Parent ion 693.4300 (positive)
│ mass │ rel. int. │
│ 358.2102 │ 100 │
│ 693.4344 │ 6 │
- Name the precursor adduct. [2M+Na]+
- Suggest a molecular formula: C18H29N3O3
- Composition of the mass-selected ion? C36H58N6NaO6+
- Which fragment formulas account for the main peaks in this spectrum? 358.2102 C18H29N3NaO3+
- Instrument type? Bruker timsTOF Pro 2
- CE: stepped 20/40/60 eV
- CCS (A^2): 259.8
